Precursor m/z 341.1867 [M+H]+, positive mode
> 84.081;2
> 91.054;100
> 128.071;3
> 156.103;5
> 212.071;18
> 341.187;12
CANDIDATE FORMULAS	C20H24N2O3 (+2.1 ppm), C18H26F2N2S (+2.8 ppm), C14H26F2N2O5 (-4.6 ppm), C15H30FO5P (-6.1 ppm), C13H29FN4OS2 (+8.1 ppm); 41 CHNOPSFCl formulas within 10 ppm
FORMULA	C20H24N2O3
FRAGMENTS	212.071 C13H10NO2+; 156.103 C8H14NO2+; 128.071 C6H10NO2+; 91.054 C7H7+
DIAGNOSTIC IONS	91.054 = benzyl/tropylium, 84.081 = tetrahydropyridinium (piperidine type)
SMILES	CCOC1CCCN(C(=O)c2ccc(OCc3ccccc3)nc2)C1
INSTRUMENT	Bruker timsTOF Pro 2
COLLISION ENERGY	stepped 20/40/60 eV
CCS	186.7
